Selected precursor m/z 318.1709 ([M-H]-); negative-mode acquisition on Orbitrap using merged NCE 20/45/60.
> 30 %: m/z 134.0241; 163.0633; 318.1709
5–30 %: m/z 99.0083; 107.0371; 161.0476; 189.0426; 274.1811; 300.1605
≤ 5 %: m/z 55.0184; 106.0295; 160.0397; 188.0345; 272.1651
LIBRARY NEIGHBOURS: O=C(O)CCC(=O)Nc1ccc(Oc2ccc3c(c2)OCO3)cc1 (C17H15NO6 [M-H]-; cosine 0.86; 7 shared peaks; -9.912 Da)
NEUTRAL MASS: 319.1784
FORMULA: C18H25NO4
PRECURSOR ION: C18H24NO4-
SMILES: O=C(O)CCC(=O)Nc1ccc(OCCC2CCCCC2)cc1
